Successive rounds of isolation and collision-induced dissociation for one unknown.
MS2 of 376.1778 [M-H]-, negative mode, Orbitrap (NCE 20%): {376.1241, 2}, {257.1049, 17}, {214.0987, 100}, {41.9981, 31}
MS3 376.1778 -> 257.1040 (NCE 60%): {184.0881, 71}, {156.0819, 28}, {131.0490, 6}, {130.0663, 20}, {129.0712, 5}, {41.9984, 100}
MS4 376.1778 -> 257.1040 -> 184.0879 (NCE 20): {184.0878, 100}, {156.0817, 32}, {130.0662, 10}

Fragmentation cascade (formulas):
C21H22N5O2- -(C8H9N)-> C13H13N4O2- -(C2H3NO2)-> C11H10N3-
{"formula": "C21H23N5O2", "smiles": "Cc1cnccc1CCNC(=O)Nc1cccc(-c2n[nH]c3c2COCC3)c1"}
